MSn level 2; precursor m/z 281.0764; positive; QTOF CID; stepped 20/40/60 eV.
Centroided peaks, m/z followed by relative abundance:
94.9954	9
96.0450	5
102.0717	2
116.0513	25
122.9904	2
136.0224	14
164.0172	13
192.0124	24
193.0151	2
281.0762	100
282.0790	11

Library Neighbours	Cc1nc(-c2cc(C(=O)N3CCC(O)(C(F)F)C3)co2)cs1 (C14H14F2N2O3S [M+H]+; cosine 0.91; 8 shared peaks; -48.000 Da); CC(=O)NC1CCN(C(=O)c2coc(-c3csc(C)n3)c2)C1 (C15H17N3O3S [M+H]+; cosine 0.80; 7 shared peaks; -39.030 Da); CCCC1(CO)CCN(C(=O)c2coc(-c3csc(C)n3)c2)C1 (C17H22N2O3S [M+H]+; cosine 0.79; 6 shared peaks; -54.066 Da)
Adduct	[M+H]+
Formula	C13H13FN2O2S
Precursor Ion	C13H14FN2O2S+
Fragments	192.0124 C9H6NO2S+, 116.0513 C5H7FNO+
Smiles	Cc1nc(-c2cc(C(=O)N3CCC(F)C3)co2)cs1
